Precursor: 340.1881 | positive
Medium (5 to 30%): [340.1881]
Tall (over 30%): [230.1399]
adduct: [M+H]+
formula: C17H21N7O
fragments: 230.1399 C12H16N5+
smiles: Cc1cnc(OCC2CCCN(c3ncnc4c3cnn4C)C2)nc1
instrument: Orbitrap ID-X
collision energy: 20% (normalized)
